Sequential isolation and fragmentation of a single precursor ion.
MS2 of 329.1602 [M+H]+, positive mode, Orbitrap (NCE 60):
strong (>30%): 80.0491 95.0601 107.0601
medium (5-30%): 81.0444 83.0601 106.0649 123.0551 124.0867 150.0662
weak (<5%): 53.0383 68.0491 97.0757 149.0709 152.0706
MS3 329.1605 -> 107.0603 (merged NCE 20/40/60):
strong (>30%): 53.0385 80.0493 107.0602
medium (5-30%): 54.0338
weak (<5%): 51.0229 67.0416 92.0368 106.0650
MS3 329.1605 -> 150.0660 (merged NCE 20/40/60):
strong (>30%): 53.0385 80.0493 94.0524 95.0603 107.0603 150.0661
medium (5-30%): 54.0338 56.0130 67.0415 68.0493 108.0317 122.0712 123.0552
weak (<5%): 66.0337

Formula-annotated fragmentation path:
C17H21N4O3+ -(C11H14N2O3)-> C6H7N2+
C17H21N4O3+ -(C10H13NO2)-> C7H8N3O+
Q: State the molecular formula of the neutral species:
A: C17H20N4O3
Q: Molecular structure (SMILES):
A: CCOC(=O)Cc1ccc(NC(=O)N2CCc3nc[nH]c3C2)cc1
Q: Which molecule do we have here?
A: ETHYL 2-[4-({1H,4H,5H,6H,7H-IMIDAZO[4,5-C]PYRIDINE-5-CARBONYL}AMINO)PHENYL]ACETATE
